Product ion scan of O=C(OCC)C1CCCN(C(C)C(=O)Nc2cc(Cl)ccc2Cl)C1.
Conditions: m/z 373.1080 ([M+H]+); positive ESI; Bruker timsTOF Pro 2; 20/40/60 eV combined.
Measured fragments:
>30%	373.108; 184.134; 156.102
5-30%	138.092; 110.097
Ion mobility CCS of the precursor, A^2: 190.6
